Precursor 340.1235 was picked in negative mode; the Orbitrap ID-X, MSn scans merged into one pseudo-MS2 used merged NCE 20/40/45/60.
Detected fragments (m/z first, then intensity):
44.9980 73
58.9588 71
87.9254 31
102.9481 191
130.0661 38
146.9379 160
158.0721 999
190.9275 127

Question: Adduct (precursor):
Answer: [M-H]-
Question: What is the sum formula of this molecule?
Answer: C17H19N5OS
Question: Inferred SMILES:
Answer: Cc1cc(-c2cccnc2)nn1CCNC(=O)NCc1cccs1
